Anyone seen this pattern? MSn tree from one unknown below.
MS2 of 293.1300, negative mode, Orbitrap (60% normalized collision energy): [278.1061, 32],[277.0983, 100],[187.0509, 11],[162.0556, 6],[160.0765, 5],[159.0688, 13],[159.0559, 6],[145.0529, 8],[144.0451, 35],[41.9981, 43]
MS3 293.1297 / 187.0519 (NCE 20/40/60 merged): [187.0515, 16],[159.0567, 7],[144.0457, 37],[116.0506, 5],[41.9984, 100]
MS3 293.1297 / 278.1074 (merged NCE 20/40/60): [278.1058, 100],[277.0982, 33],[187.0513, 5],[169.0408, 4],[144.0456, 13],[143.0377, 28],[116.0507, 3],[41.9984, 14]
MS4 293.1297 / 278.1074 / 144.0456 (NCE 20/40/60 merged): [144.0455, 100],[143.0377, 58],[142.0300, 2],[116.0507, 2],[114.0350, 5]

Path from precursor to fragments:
C18H17N2O2-, minus C8H10 gives C10H7N2O2-
C18H17N2O2-, minus CH3 gives C17H14N2O2-, minus C8H8NO gives C9H6NO-
Adduct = [M-H]-
Formula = C18H18N2O2
Smiles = CC1(C)C(=O)Nc2cc(C(=O)NCc3ccccc3)ccc21
